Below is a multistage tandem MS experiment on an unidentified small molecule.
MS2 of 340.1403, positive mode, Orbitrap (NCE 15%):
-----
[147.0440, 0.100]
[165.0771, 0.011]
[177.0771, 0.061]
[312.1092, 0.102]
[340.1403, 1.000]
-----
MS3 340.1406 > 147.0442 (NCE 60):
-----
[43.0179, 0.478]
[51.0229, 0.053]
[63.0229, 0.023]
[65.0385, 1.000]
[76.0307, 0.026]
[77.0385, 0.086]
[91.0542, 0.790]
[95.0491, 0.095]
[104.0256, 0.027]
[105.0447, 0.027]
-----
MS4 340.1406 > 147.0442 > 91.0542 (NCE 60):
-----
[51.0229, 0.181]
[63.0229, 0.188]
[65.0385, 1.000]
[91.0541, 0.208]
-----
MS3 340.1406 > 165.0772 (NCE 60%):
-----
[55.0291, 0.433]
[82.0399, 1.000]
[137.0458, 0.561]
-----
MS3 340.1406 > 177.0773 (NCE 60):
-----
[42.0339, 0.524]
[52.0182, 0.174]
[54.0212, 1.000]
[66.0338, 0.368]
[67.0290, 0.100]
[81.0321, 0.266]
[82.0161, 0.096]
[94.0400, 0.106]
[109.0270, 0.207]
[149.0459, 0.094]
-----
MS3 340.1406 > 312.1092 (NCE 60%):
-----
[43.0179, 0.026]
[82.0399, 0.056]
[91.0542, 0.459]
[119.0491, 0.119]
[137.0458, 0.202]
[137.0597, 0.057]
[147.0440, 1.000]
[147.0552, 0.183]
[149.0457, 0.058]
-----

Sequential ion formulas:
C17H18N5O3+ -(C8H11N5O)-> C9H7O2+ -(C2O2)-> C7H7+
C17H18N5O3+ -(C10H9NO2)-> C7H9N4O+
C17H18N5O3+ -(C9H9NO2)-> C8H9N4O+
C17H18N5O3+ -(C2H4)-> C15H14N5O3+
How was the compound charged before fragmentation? [M+H]+
Molecular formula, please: C17H17N5O3
Tentative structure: c1(OCC)nccn2c(CNC(=O)c3ccc(C(C)=O)cc3)nnc12
